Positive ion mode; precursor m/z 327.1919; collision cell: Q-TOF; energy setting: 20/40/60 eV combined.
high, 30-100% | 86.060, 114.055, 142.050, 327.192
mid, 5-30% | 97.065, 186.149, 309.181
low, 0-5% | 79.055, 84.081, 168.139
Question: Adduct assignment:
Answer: [M+H]+
Question: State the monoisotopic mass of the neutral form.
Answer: 326.1842
Question: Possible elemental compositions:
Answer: C16H26N2O5 (+1.4 ppm), C16H26F4O2 (-7.0 ppm), C15H29F2O3P (+7.3 ppm), C11H24F2N6O3 (-9.7 ppm); 31 CHNOPSFCl formulas within 10 ppm
Question: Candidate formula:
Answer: C16H26N2O5
Question: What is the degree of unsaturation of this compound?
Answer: 5
Question: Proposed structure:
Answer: CC1(C)CN(C(=O)CN2CCOCC2=O)CC2(CCCOC2)O1
